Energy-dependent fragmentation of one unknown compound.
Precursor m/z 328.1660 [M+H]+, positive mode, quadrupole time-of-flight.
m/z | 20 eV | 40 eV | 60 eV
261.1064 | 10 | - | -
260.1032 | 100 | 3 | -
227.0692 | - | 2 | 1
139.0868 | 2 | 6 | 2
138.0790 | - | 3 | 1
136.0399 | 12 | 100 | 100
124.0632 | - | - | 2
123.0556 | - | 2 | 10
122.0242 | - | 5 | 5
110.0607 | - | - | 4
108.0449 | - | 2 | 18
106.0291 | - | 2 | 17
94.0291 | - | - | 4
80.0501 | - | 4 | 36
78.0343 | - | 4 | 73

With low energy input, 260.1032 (C13H14N3O3+) is the prominent product ion; with high energy input, 136.0399 (C7H6NO2+) is.
1. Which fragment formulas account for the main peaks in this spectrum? 260.1032 C13H14N3O3+, 136.0399 C7H6NO2+, 123.0556 C6H7N2O+, 108.0449 C6H6NO+, 106.0291 C6H4NO+, 80.0501 C5H6N+, 78.0343 C5H4N+
2. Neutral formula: C18H21N3O3
3. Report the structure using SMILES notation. COc1ncccc1C(=O)NCc1ccnc(OC2CCCC2)c1
